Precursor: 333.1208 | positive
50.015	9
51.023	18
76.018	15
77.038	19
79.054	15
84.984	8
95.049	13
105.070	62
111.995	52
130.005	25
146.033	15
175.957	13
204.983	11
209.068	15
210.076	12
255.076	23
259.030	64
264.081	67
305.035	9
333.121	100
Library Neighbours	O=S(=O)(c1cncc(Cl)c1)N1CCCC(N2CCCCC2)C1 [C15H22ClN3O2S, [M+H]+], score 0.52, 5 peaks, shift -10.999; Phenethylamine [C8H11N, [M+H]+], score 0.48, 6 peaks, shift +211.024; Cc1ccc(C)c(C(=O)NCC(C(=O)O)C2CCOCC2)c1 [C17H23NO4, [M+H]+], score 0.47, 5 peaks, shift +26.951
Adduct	[M+Na]+
Neutral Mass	310.1317
Formula	C18H18N2O3
Smiles	COc1ccccc1OCC#CCNC(=O)Nc1ccccc1
Instrument	Orbitrap ID-X, MSn scans merged into one pseudo-MS2
Collision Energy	merged NCE 20/30/40/60
